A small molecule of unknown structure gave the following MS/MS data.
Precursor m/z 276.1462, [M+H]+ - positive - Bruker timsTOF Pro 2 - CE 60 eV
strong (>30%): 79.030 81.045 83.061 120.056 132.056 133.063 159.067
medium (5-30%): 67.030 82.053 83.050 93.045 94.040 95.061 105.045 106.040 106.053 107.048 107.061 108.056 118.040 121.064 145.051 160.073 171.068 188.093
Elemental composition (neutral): C13H17N5O2. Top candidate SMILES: Cc1nccn1-c1cncc(NCC2(O)CCOC2)n1.
